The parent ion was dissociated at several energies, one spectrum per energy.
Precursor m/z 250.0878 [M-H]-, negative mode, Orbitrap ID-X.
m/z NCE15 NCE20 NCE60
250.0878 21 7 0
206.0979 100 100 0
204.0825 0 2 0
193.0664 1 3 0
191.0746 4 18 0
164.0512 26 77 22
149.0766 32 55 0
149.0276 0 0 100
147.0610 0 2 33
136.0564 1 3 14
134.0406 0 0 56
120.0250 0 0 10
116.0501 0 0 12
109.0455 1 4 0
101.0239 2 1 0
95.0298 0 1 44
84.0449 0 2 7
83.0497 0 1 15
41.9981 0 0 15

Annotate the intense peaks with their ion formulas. 206.0979 C12H13FNO-, 191.0746 C11H10FNO-, 164.0512 C9H7FNO-, 136.0564 C8H7FN-, 134.0406 C8H5FN-, 120.0250 C7H3FN-, 116.0501 C8H6N-, 95.0298 C6H4F-
Which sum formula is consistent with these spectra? C13H14FNO3
Structure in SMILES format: CN(Cc1ccc(F)cc1)C(=O)C1(C(=O)O)CC1
